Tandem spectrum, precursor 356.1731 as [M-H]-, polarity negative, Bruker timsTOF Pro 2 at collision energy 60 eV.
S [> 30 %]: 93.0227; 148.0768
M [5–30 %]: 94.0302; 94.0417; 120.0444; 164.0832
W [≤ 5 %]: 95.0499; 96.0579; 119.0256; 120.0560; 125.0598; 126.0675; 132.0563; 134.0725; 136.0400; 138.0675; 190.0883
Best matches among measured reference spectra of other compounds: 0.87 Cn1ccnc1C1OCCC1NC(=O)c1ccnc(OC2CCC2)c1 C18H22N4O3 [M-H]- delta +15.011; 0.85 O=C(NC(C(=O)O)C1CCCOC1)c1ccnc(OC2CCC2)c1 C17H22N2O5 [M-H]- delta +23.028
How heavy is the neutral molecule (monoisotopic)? 357.1801
Which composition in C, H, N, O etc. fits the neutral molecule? C18H23N5O3
Which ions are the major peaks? 164.0832 C8H10N3O-, 148.0768 C9H10NO-, 136.0400 C7H6NO2-, 132.0563 C7H6N3-, 120.0444 C7H6NO-, 96.0579 C4H6N3-, 94.0417 C4H4N3-, 94.0302 C5H4NO-
How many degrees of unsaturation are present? 10
Which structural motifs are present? amide, methoxy, pyridine
Can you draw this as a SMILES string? COCc1nc2n(n1)CC(NC(=O)c1ccnc(OC3CCC3)c1)CC2
